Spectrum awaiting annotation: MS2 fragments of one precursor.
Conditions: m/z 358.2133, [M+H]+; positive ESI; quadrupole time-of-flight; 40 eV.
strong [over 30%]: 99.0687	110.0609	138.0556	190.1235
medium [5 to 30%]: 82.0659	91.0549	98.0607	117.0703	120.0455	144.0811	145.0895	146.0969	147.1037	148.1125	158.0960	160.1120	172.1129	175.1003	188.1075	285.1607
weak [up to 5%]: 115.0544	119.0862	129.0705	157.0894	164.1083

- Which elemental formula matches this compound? C20H27N3O3
- Inferred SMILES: Cc1noc(C)c1CC(=O)N(C)CC1OCCN(C)C1c1ccccc1
